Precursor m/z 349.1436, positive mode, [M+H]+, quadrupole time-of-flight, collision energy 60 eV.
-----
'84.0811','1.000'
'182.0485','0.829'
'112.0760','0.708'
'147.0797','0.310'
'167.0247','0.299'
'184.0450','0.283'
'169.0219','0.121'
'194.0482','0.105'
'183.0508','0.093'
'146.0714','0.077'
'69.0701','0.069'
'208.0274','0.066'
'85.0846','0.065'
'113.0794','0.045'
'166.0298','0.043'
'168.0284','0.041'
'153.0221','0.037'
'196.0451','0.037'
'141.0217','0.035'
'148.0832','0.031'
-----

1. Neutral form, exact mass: 348.1353
2. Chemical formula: C17H21ClN4O2
3. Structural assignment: CCC(=O)N1CCCC(C(=O)Nc2nc3cccc(Cl)c3n2C)C1
